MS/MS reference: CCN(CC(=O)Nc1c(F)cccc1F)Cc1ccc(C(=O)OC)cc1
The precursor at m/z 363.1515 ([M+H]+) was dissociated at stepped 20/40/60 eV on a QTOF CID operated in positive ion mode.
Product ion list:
- 77.0382  55 <C6H5+>
- 78.0457  26 <C6H6+>
- 90.0465  42 <C7H6+>
- 91.0544  66 <C7H7+>
- 118.0416  49 <C8H6O+>
- 121.0651  849 <C8H9O+>
- 149.0601  999 <C9H9O2+>
- 206.1180  585 <C12H16NO2+>
- 213.0837  43 <C10H11F2N2O+>
- 363.1521  376 <C19H21F2N2O3+>
